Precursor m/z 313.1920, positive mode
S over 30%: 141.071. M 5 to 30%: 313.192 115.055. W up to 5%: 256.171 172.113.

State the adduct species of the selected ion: [M+H]+
So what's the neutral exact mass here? 312.1838
Write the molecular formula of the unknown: C19H24N2O2
Major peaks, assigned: 141.071 C11H9+
Inferred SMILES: c1ccc2cc(CN(C)C(=O)NC(C)C3CCCO3)ccc2c1
Instrument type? Bruker timsTOF Pro 2
Which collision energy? 20/40/60 eV combined
Collision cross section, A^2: 171.8
